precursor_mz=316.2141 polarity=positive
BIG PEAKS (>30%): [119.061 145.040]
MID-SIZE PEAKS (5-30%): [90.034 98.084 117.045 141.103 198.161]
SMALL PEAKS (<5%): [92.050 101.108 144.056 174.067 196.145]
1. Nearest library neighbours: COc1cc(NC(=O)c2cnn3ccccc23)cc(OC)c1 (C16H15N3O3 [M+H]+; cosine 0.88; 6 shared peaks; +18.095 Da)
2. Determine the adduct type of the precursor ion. [M+H]+
3. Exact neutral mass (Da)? 315.2059
4. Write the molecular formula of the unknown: C17H25N5O
5. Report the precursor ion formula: C17H26N5O+
6. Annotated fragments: 145.040 C8H5N2O+, 119.061 C7H7N2+, 117.045 C7H5N2+
7. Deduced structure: N1(CC(C)CNC(=O)c2nc3ccccc3[nH]2)CCN(C)CC1
8. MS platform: Bruker timsTOF Pro 2
9. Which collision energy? 60 eV
10. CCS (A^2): 180.2
